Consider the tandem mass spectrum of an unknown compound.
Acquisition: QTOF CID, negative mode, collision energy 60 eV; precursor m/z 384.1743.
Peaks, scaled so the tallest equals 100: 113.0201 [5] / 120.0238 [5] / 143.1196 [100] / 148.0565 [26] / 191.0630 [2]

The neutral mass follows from [M+HCOO]- as 384.1743 - 44.9982 = 339.1761 Da.
Mass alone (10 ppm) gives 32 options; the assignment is C17H23F2N3O2, error +0.8 ppm, RDBE 7.
Explaining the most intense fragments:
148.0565 C9H7FN-, loss of C9H17FN2O4
143.1196 C7H15N2O-, loss of C11H9F2NO3
120.0238 C7H3FN-, loss of C11H21FN2O4
113.0201 C6H3F2-, loss of C12H21N3O4
We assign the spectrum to N-{2-[(5,8-difluoro-1,2,3,4-tetrahydroisoquinoline-2-carbonyl)amino]ethyl}-2,2-dimethylpropanamide, formula C17H23F2N3O2, SMILES CC(C)(C)C(=O)NCCNC(=O)N1CCc2c(F)ccc(F)c2C1.
